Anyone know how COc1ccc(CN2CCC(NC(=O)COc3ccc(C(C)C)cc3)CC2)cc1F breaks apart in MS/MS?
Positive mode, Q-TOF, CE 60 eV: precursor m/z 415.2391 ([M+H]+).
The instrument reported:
+++ (30-100%): 139.056. ++ (5-30%): 77.039; 105.034. + (0-5%): 96.038; 109.046; 124.033.
